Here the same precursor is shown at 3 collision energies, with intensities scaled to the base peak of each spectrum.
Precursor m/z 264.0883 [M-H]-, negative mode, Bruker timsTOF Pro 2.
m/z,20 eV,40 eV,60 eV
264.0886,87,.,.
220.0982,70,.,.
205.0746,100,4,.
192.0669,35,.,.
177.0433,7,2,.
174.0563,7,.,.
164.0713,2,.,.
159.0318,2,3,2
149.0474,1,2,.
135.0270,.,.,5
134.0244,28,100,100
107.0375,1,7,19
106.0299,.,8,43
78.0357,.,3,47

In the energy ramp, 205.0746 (C11H11NO3-) starts as the base peak and 134.0244 (C7H4NO2-) ends as it.
Write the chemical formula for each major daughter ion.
220.0982 C12H14NO3-; 205.0746 C11H11NO3-; 192.0669 C10H10NO3-; 134.0244 C7H4NO2-; 107.0375 C6H5NO-; 106.0299 C6H4NO-; 78.0357 C5H4N-
What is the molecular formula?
C13H15NO5
Give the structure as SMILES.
COc1ccc(NC(=O)C2CCCO2)c(C(=O)O)c1
Name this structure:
5-methoxy-2-[(2S)-oxolane-2-amido]benzoic acid
